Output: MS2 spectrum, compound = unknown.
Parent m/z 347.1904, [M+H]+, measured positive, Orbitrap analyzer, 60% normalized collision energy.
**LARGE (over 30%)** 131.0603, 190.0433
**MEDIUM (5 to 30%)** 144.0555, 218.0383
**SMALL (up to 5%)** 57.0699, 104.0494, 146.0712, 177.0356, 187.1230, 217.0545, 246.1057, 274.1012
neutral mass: 346.1827
precursor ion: C18H27N4OS+
fragments: 218.0383 C10H8N3OS+; 190.0433 C9H8N3S+; 131.0603 C8H7N2+
diagnostic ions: 57.0699 = butyl cation
formula: C18H26N4OS
rdbe: 8
groups: amide; aniline nitrogen; thioether; benzene ring; pyrimidine
smiles: CCCCNc1nc(SCC(=O)NC(C)CC)nc2ccccc12
